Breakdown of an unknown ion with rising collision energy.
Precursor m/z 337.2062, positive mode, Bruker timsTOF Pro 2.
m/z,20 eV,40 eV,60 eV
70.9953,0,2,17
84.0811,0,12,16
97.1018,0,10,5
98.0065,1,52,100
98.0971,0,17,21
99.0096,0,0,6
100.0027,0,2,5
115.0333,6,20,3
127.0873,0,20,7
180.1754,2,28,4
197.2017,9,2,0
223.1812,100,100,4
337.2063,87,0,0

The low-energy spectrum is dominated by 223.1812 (C13H23N2O+), the high-energy spectrum by 98.0065 (C4H4NS+).
1. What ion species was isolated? [M+H]+
2. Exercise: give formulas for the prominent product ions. 223.1812 C13H23N2O+, 180.1754 C12H22N+, 127.0873 C6H11N2O+, 115.0333 C4H7N2S+, 98.0971 C6H12N+, 98.0065 C4H4NS+, 97.1018 C7H13+, 84.0811 C5H10N+
3. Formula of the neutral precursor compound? C17H28N4OS
4. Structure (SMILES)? O=C(NCc1cscn1)NC1CCN(CC2CCCCC2)CC1
